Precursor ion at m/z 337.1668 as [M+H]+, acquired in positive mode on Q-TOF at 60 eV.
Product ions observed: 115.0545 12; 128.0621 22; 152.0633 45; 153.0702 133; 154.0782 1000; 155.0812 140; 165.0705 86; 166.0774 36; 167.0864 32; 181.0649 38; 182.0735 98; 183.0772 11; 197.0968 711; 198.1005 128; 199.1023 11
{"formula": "C19H20N4O2", "smiles": "COc1cccc(-c2ccc(CNC(=O)CCn3cncn3)cc2)c1"}
